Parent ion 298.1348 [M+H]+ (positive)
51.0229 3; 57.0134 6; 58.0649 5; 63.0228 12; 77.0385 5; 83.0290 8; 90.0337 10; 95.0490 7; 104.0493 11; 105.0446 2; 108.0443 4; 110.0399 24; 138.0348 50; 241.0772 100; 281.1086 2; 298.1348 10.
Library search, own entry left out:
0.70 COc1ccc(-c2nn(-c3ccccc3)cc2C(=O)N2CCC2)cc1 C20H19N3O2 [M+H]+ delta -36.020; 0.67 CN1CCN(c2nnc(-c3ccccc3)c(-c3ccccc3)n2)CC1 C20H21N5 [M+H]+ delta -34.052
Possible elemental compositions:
C17H16FN3O (-0.7 ppm), C11H24ClN3O2S (-0.8 ppm), C20H15N3 (+3.1 ppm), C10H13F2N9 (+4.5 ppm), C14H17F2N3O2 (-4.6 ppm); 14 CHNOPSFCl formulas within 5 ppm
Give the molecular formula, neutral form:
C17H16FN3O
Assign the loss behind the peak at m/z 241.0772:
C3H7N
Which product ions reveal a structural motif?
77.0385 = phenyl
Count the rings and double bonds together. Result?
11
Key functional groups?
primary amine, benzene ring, pyrimidine, aryl fluoride
Suggested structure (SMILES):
CCC(N)c1nc2cccc(F)c2c(=O)n1-c1ccccc1
MS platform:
Orbitrap ID-X, MSn scans merged into one pseudo-MS2
CE:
merged NCE 20/30/40/60
